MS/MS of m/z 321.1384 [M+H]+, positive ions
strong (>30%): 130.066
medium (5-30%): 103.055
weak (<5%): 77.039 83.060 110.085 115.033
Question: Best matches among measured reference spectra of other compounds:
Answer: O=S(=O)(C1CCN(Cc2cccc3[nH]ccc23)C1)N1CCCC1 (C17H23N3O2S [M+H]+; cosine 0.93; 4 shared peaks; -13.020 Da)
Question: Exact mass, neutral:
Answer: 320.1307
Question: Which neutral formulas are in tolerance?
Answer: C15H20N4O2S (+1.3 ppm), C12H18F6N2O (-3.8 ppm), C22H21Cl (-6.4 ppm), C11H20N4O7 (-6.5 ppm); 49 CHNOPSFCl formulas within 10 ppm
Question: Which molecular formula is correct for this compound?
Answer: C15H20N4O2S
Question: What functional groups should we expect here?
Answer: primary amine; sulfonamide; benzene ring; imidazole
Question: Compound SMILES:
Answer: n1(CC)cc(S(=O)(=O)NC2Cc3ccccc3C2N)nc1C
Question: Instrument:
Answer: Bruker timsTOF Pro 2
Question: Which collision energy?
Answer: 60 eV
Question: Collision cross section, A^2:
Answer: 174.6
